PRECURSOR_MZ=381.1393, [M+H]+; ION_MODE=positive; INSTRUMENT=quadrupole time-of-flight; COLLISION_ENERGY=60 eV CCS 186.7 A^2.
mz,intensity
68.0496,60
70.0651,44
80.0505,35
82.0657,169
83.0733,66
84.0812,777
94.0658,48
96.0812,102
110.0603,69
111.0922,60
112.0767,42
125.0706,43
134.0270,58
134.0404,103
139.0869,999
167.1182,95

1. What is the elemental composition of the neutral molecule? C17H21FN4O3S
2. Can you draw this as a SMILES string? N#Cc1ccc(CNC(=O)N2CCCC(N3CCCS3(=O)=O)C2)cc1F
